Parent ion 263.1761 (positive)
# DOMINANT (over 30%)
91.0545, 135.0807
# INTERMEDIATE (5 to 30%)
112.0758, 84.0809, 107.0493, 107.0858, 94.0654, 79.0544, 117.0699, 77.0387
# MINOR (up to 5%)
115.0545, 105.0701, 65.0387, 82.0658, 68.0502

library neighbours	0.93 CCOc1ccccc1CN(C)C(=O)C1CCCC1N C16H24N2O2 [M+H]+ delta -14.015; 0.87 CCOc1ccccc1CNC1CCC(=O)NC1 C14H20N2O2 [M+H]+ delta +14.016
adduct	[M+H]+
neutral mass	262.1681
candidate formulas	C8H22N8S (0.0 ppm), C12H23FN2O3 (-1.7 ppm), C15H22N2O2 (+2.7 ppm), C8H19FN8O (+8.5 ppm); 7 CHNOPSFCl formulas within 10 ppm
formula	C15H22N2O2
fragments	135.0807 C9H11O+; 112.0758 C6H10NO+; 91.0545 C7H7+
rdbe	6
smiles	CCOc1ccccc1CNC(=O)C1CCNCC1
instrument	Bruker timsTOF Pro 2
collision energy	40 eV
ccs	167.0
